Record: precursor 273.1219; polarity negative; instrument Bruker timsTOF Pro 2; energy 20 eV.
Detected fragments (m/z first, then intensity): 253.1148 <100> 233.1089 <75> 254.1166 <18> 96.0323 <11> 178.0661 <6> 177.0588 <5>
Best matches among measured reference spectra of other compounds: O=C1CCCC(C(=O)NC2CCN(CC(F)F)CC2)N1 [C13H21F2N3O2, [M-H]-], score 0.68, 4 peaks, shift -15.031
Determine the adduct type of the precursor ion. [M-H]-
Monoisotopic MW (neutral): 274.1293
Formula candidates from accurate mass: C13H17F3N2O (-0.4 ppm), C7H19FN4O6 (+1.1 ppm), C15H21ClF2 (-2.9 ppm), C11H22F3O2P (-6.5 ppm); 18 CHNOPSFCl formulas within 10 ppm
Based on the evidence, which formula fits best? C13H17F3N2O
What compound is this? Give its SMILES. CCC(NC(=O)C(N)CC(F)F)c1ccc(F)cc1
Which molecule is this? 2-amino-4,4-difluoro-N-[(1S)-1-(4-fluorophenyl)propyl]butanamide
